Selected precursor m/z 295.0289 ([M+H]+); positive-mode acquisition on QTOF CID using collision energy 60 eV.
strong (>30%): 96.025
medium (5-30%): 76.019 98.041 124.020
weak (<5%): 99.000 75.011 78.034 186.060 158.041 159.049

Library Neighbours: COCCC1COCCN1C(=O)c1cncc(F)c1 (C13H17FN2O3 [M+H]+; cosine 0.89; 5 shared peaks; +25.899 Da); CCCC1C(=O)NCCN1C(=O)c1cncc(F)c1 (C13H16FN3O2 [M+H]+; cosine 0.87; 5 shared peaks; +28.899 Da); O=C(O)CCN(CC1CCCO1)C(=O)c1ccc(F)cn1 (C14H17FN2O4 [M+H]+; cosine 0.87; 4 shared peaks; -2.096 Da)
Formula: C13H8ClFN2O3
Precursor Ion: C13H9ClFN2O3+
Smiles: O=C(O)c1cc(Cl)cc(NC(=O)c2cncc(F)c2)c1
